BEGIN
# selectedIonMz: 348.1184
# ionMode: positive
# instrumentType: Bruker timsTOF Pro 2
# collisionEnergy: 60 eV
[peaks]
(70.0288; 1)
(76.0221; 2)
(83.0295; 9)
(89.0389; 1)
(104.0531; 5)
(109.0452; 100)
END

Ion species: [M+H]+
Formula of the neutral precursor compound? C17H18FN3O2S
Candidate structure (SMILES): O=C(Nc1cccn(Cc2ccc(F)cc2)c1=O)N1CCSCC1
